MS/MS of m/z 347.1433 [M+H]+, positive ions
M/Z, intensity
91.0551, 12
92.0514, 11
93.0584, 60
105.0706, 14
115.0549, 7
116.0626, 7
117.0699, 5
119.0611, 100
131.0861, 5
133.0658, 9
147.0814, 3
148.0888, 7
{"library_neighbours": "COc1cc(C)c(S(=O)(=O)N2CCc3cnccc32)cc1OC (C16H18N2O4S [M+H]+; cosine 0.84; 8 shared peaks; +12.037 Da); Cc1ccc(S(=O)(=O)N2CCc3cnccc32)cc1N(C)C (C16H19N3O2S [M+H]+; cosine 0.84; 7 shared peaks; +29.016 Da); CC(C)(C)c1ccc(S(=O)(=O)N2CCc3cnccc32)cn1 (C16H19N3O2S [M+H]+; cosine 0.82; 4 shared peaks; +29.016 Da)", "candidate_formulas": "C18H22N2O3S (+2.6 ppm), C14H21F2N4O2P (-2.9 ppm), C13H28FO5PS (-5.4 ppm), C13H22F4N2O2S (+6.4 ppm); 79 CHNOPSFCl formulas within 10 ppm", "formula": "C18H22N2O3S", "precursor_ion": "C18H23N2O3S+", "fragments": "148.0888 C10H12O+, 147.0814 C10H11O+, 131.0861 C10H11+, 119.0611 C7H7N2+, 117.0699 C9H9+, 105.0706 C8H9+, 93.0584 C6H7N+, 91.0551 C7H7+", "smiles": "COc1cc(C)c(S(=O)(=O)N2CCc3cnccc32)cc1C(C)C", "instrument": "Bruker timsTOF Pro 2", "collision_energy": "60 eV", "ccs": "185.9"}
